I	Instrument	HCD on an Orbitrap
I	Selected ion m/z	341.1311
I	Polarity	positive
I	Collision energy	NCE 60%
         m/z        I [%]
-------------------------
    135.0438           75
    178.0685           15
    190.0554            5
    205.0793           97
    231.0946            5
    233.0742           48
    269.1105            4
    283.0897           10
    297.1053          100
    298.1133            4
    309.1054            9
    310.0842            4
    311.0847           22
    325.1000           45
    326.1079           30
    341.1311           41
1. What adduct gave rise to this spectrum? [M+H]+
2. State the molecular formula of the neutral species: C19H20N2O2S
3. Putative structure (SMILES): CCc1c(C)nc2sc(C(=O)c3ccc(OC)cc3)c(N)c2c1C
